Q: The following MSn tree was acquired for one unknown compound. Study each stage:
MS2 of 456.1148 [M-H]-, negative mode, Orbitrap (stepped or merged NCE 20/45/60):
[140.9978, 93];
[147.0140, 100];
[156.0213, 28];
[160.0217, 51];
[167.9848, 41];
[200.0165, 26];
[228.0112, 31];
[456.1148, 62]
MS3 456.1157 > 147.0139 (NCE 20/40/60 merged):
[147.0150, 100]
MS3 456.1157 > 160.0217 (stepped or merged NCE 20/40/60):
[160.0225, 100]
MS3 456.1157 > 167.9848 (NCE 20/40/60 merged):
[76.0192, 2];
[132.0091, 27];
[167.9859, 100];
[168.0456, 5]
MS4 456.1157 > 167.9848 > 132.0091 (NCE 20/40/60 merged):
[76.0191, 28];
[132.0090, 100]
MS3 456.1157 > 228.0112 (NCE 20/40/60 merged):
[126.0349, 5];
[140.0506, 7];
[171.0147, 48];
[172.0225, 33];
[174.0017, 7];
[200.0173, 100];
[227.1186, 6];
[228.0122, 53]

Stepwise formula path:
C23H23ClN3O3S- -(C15H18ClN2O3)-> C8H5NS-
C23H23ClN3O3S- -(C14H17ClN2O3)-> C9H6NS-
C23H23ClN3O3S- -(C16H20N2OS)-> C7H3ClNO2- -(ClH)-> C7H2NO2-
C23H23ClN3O3S- -(C11H17ClN2O)-> C12H6NO2S-
Q: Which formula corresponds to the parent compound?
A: C23H24ClN3O3S
Q: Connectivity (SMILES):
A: COc1ccc(Cl)cc1NC(=O)CSc1cn(CC(=O)N2CCCC2)c2ccccc12
